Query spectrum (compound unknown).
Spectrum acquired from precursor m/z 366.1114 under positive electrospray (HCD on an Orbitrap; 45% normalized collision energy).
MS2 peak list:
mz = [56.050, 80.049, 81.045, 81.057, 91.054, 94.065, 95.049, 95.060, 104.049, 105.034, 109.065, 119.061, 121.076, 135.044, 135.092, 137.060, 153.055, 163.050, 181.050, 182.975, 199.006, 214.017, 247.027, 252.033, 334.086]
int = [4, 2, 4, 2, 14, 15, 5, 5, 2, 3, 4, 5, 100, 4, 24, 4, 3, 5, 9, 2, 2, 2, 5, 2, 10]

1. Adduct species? [M+H]+
2. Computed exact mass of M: 365.1045
3. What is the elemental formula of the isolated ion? C16H20N3O5S+
4. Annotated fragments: 121.076 C7H9N2+; 94.065 C6H8N+; 91.054 C7H7+
5. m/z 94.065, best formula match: C6H8N+
6. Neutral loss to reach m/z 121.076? C9H11NO5S
7. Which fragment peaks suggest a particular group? 135.044 = methylenedioxybenzyl or methoxybenzoyl, 105.034 = benzoyl
8. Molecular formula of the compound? C16H19N3O5S
9. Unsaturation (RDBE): 9
10. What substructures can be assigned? ester; methoxy; sulfonamide; benzene ring; pyrazole
11. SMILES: COC(=O)c1ccc(OC)c(S(=O)(=O)NC2CCn3nccc3C2)c1
